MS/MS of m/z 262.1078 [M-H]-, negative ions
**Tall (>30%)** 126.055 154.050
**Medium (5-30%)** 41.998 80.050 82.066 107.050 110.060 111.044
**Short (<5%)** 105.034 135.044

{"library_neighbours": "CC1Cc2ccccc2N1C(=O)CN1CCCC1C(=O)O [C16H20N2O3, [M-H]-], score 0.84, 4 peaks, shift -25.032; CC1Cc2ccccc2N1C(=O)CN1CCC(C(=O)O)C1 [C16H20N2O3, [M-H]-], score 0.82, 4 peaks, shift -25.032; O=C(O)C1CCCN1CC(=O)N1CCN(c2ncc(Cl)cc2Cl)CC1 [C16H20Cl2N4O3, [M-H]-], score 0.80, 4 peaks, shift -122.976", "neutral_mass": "263.1158", "candidate_formulas": "C8H18N5O3P (+1.3 ppm), C12H19F2NOS (-1.8 ppm), C14H17NO4 (-2.6 ppm); 8 CHNOPSFCl formulas within 5 ppm", "formula": "C14H17NO4", "class": "Benzene and substituted derivatives", "smiles": "C1CCCC(C(=O)O)N1C(=O)OCc1ccccc1", "name": "(S)-1-N-Cbz-Pipecolinic acid", "instrument": "Orbitrap ID-X", "collision_energy": "60% (normalized)"}
